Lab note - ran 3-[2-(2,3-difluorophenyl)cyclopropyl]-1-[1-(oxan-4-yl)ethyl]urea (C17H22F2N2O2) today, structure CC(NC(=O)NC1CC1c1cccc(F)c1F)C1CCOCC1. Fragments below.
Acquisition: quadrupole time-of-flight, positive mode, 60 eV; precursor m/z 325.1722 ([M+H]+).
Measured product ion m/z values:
# 30-100%
127.0358	133.0452
# 5-30%
95.0857	135.0485	151.0358	153.0514	155.0546	170.0787
# 0-5%
67.0545	69.0698	101.0198	103.0542	107.0294	142.0470	150.0715	154.0506
CCS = 171.1
